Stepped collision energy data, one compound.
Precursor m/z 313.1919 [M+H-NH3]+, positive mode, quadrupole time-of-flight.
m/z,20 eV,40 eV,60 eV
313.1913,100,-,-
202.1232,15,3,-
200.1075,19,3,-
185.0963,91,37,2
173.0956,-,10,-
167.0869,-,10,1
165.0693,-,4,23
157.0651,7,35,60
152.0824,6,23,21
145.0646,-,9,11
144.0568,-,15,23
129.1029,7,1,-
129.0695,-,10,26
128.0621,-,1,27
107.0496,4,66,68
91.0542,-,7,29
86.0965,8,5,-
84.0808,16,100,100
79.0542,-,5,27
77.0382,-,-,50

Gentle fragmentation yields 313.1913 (C19H25N2O2+) as the main ion, while stronger fragmentation makes 84.0808 (C5H10N+) the main ion.
Which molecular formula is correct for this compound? C19H27N3O2. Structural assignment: C1CC2(CCN1C(=O)C(C)NC1CC1)CC(N)c1ccccc1O2.
